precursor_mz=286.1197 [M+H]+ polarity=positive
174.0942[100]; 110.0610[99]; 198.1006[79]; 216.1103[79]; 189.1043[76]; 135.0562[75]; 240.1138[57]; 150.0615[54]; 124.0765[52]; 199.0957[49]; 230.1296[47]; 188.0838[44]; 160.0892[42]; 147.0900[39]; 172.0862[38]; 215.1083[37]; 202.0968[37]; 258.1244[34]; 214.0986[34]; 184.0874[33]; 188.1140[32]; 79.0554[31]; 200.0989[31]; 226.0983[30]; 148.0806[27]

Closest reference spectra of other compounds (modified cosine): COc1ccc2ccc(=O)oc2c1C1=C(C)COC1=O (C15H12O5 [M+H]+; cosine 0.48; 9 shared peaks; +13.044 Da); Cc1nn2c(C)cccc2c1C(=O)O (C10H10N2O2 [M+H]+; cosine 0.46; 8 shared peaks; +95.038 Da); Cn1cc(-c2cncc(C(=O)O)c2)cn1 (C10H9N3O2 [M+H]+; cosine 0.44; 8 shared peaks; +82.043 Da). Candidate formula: C15H15N3O3. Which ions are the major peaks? 258.1244 C14H16N3O2+, 240.1138 C14H14N3O+, 230.1296 C13H16N3O+, 202.0968 C11H12N3O+, 188.0838 C10H10N3O+, 135.0562 C7H7N2O+, 124.0765 C7H10NO+, 110.0610 C6H8NO+. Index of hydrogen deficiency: 10. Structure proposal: Cc1cc(-c2noc(-c3noc4c3CCCC4)n2)c(C)o1. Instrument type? Bruker timsTOF Pro 2. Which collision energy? 40 eV.
